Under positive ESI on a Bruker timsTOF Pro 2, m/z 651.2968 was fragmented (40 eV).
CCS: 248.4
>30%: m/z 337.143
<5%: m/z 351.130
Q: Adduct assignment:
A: [2M+Na]+
Q: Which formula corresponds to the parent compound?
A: C17H19FN4O
Q: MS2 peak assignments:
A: 337.143 C17H19FN4NaO+
